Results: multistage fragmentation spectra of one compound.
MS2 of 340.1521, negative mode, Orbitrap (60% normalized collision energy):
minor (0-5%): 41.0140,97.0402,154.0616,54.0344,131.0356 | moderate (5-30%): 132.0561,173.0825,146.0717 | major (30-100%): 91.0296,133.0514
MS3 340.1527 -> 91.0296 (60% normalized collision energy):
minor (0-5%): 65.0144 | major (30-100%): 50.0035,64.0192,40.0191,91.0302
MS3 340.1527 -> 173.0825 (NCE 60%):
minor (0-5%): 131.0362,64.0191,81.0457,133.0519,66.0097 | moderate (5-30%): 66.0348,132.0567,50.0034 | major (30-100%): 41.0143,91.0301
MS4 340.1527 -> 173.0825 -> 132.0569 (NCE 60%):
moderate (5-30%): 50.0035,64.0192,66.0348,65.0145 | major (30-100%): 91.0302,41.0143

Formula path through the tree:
C16H18N7O2- -(C11H15N5O2)-> C5H3N2-
C16H18N7O2- -(C7H9N3O2)-> C9H9N4- -(C2H3N)-> C7H6N3-
Q: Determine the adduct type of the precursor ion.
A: [M-H]-
Q: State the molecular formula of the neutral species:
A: C16H19N7O2
Q: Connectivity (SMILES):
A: c1(NC2CCN(c3cc(=O)n(C)c(=O)n3C)C2)ncnn2cccc12
